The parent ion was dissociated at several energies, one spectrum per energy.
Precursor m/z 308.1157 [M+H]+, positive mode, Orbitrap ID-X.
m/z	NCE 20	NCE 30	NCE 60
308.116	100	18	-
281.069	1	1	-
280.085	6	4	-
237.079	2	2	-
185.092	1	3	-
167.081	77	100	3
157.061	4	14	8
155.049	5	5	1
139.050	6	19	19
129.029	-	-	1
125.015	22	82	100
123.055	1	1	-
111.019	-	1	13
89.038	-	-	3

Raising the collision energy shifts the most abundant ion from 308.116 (C15H19ClN3O2+) to 125.015 (C7H6Cl+).
Question: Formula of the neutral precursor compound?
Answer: C15H18ClN3O2
Question: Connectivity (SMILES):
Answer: CCOc1nn(CC)cc1C(=O)NCc1ccc(Cl)cc1
